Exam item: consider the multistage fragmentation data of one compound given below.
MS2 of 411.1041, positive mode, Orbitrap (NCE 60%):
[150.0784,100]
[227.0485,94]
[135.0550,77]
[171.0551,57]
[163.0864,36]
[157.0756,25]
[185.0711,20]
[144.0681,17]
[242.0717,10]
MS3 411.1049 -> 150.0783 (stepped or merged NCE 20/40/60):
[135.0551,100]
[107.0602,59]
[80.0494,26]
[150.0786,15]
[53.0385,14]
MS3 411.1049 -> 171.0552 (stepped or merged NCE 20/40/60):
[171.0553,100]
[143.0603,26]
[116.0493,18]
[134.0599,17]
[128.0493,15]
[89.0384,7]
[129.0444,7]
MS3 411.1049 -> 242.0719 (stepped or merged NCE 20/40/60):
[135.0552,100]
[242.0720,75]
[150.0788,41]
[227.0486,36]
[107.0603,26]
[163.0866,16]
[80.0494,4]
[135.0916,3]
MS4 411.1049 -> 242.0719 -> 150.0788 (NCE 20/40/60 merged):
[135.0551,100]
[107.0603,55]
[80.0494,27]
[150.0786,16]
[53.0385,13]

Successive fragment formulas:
C18H23N2O5S2+ -(C10H13O4S2)-> C8H10N2O+
C18H23N2O5S2+ -(C8H9O2S)-> C10H14N2O3S+ -(C2H4O2S)-> C8H10N2O+
1. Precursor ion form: [M+H]+
2. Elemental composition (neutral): C18H22N2O5S2
3. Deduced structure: COc1ccc(N2CCCS2(=O)=O)cc1NS(=O)(=O)c1ccc(C)cc1C
